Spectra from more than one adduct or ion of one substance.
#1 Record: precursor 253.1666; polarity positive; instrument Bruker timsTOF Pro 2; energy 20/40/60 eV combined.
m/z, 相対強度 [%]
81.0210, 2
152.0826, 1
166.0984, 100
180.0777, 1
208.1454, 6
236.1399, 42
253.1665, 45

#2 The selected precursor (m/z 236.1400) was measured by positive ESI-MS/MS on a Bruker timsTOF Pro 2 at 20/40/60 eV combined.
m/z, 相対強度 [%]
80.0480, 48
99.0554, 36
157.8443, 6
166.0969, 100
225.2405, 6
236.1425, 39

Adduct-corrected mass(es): 252.1593 from 253.1666 as [M+H]+; 252.1593 from 236.1400 as [M+H-NH3]+.
1. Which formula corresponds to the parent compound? C12H20N4O2
2. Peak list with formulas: from the [M+H]+ precursor, 236.1399 C12H18N3O2+; 208.1454 C11H18N3O+; 166.0984 C8H12N3O+
3. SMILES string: COc1nc(C)nc(NCC(C)(C)C(N)=O)c1C
